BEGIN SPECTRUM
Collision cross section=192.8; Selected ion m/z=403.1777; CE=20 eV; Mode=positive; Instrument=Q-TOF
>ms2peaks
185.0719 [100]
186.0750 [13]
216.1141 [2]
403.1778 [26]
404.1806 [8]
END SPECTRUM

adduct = [M+H]+
candidate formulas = C23H22N4O3 (+3.1 ppm), C21H32Cl2O3 (-6.0 ppm), C20H28F2O4S (+6.9 ppm), C18H33Cl2FO4 (-8.9 ppm), C17H26F4O6 (+9.6 ppm); 123 CHNOPSFCl formulas within 10 ppm
formula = C23H22N4O3
precursor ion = C23H23N4O3+
smiles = Cc1nc2ccc(C(=O)N(C)C3CC(=O)N(Cc4ccccc4)C3=O)cc2nc1C
